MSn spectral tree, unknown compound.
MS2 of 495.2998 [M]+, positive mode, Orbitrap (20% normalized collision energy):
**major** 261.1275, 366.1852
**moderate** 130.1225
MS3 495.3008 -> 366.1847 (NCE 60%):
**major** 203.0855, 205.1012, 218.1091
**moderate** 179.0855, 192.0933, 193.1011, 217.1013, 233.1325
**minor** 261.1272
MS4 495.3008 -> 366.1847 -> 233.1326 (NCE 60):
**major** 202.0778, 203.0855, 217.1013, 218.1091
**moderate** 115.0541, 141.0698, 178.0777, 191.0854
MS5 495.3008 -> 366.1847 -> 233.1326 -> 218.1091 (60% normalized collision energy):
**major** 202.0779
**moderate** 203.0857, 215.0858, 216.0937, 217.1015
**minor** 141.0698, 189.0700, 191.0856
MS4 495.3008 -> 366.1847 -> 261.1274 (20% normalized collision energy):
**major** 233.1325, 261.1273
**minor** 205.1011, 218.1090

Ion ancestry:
C33H39N2O2+ -(C7H15NO)-> C26H24NO+ -(C8H7NO)-> C18H17+ -(CH3)-> C17H14+
C33H39N2O2+ -(C7H15NO)-> C26H24NO+ -(C7H7N)-> C19H17O+
Neutral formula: C33H39N2O2+. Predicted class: Benzenoids > Benzene and substituted derivatives > Anilides. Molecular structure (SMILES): N(C(=O)C1=Cc2cc(-c3ccc(C)cc3)ccc2CCC1)c1ccc(C[N+](C)(C)C2CCOCC2)cc1.
